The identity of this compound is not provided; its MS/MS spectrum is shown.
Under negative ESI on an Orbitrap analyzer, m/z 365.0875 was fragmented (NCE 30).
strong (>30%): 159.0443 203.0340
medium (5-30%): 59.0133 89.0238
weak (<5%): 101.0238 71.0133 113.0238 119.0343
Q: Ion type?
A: [M-H]-
Q: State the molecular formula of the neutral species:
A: C17H18O9
Q: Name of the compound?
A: Psoralenoside
Q: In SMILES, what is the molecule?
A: O=C(O)C=Cc1cc2ccoc2cc1OC1OC(CO)C(O)C(O)C1O
Q: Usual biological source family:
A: Fabaceae
